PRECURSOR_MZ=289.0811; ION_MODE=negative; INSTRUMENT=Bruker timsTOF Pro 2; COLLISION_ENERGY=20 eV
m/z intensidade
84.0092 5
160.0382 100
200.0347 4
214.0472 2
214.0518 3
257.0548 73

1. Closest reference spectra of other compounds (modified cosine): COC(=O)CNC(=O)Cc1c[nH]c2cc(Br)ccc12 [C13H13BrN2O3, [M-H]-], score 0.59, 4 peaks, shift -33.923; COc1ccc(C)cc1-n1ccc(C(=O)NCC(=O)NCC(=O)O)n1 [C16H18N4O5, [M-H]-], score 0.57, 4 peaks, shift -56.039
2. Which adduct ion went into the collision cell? [M-H]-
3. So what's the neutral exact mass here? 290.0878
4. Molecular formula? C12H13F3N2O3
5. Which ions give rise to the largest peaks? 257.0548 C11H8F3N2O2-, 160.0382 C7H5F3N-, 84.0092 C3H2NO2-
6. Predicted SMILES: COC(=O)CNC(=O)CNc1cccc(C(F)(F)F)c1
